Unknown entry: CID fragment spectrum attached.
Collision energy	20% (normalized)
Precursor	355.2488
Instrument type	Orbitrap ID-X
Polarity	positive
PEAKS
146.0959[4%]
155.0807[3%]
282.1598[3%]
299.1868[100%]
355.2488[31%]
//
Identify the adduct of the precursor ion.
[M+H]+
Which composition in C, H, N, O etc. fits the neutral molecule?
C21H30N4O
Connectivity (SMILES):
CC(C)c1cc(C(=O)N2CC(N)C(c3ccccc3)C2)nn1C(C)(C)C
